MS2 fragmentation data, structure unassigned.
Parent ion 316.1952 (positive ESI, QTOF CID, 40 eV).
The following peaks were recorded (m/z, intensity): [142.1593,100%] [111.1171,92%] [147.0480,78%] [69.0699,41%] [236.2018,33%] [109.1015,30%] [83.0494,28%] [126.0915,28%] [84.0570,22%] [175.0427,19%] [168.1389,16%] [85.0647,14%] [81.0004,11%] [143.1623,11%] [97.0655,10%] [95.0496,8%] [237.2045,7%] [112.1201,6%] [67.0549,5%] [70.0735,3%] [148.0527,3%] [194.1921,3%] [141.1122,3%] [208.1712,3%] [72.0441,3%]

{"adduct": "[M+H]+", "formula": "C16H29NO3S", "groups": "amide", "smiles": "C1CC(C)CCC1CN(C)C(=O)CC1(CS(C)(=O)=O)CC1"}
